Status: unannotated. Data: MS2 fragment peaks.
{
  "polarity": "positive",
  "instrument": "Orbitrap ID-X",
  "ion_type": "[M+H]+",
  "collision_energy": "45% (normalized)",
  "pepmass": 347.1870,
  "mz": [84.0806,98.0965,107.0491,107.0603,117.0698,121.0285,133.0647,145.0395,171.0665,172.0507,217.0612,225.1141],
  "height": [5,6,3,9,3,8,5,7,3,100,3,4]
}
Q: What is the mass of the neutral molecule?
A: 346.1794
Q: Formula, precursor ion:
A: C21H23N4O+
Q: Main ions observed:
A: 225.1141 C13H13N4+; 172.0507 C9H6N3O+; 98.0965 C6H12N+; 84.0806 C5H10N+
Q: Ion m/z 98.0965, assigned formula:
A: C6H12N+
Q: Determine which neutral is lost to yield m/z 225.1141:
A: C8H10O
Q: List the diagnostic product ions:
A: 84.0806 = tetrahydropyridinium (piperidine type)
Q: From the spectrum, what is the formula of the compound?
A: C21H22N4O
Q: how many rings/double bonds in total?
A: 13
Q: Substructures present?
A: amide; benzene ring; piperidine
Q: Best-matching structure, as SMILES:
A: CC1(c2ccccc2)CCN(C(=O)c2ccc(-n3cncn3)cc2)CC1
